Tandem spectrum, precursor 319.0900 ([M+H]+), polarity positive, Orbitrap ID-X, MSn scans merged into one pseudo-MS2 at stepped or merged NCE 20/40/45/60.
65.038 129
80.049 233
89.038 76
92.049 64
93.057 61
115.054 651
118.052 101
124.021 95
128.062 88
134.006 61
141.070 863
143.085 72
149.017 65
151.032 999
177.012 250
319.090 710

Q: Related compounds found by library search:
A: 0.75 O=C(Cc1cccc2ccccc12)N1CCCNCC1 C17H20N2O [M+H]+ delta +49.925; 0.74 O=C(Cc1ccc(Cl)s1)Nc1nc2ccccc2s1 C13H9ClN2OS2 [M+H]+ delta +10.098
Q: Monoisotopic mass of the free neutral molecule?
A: 318.0827
Q: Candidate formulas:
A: C19H14N2OS (+0.1 ppm), C9H19ClN2O8 (-0.8 ppm), C15H17ClF2O3 (-2.2 ppm), C9H20FN2O5PS (+4.0 ppm), C14H14F4N2S (+4.2 ppm); 36 CHNOPSFCl formulas within 5 ppm
Q: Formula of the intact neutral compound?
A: C19H14N2OS
Q: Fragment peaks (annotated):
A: 177.012 C8H5N2OS+, 151.032 C7H7N2S+, 141.070 C11H9+
Q: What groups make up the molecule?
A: amide; benzene ring; thiazole
Q: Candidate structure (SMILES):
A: O=C(Cc1cccc2ccccc12)Nc1ccc2scnc2c1
